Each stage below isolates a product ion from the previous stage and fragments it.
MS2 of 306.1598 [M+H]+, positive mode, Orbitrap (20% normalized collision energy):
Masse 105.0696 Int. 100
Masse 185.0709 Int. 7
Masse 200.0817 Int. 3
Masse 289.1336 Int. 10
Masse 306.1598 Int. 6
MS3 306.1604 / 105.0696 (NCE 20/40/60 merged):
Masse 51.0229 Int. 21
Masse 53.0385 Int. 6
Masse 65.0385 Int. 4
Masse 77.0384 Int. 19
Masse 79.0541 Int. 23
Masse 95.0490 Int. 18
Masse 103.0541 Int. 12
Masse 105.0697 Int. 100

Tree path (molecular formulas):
C19H20N3O+, minus C11H11N3O gives C8H9+
Question: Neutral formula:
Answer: C19H19N3O
Question: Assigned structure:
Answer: Cc1ccc(CNCc2cccc(Oc3ncccn3)c2)cc1
